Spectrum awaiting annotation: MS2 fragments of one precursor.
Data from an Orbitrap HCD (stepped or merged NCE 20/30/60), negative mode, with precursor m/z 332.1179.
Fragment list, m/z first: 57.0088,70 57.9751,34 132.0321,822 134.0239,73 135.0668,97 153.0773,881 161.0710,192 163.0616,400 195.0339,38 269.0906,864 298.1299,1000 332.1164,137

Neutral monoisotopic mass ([M-H]-): 332.1179 + 1.0073 = 333.1252 Da
We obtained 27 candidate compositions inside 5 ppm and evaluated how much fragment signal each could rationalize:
C10H20ClN9S +0.3 ppm, 74%
C12H17F2N5O4 +0.9 ppm, 77%
C15H19N5O2S -2.3 ppm, 100%
C15H16FN5O3 +4.4 ppm, 76%
The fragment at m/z 57.9751 argues against C12H17F2N5O4, since only C15H19N5O2S gives a fit, namely CNS-.
The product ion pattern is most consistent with C15H19N5O2S (mass error -2.3 ppm, RDBE 9).
Breaking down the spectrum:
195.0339 C7H7N4OS-, loss of C8H11NO
153.0773 C6H9N4O-, loss of C9H9NOS
135.0668 C6H7N4-, loss of C9H11NO2S
57.9751 CNS-, loss of C14H18N4O2
57.0088 CHN2O-, loss of C14H17N3OS
Structural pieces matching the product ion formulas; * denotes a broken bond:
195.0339 *C(=S)NNC(=O)c1cc(C)n(C)n1
153.0773 *NNC(=O)c1cc(C)n(C)n1
57.0088 *NNC(*)=O
Final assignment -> 2-[(1,5-dimethyl-1H-pyrazol-3-yl)carbonyl]-N-(4-ethoxyphenyl)hydrazinecarbothioamide, C15H19N5O2S, CCOc1ccc(NC(=S)NNC(=O)c2cc(C)n(C)n2)cc1
